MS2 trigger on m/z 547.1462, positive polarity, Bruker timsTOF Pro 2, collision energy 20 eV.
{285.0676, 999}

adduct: [2M+Na]+
formula: C13H14N2O2S
precursor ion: C26H28N4NaO4S2+
rdbe: 8
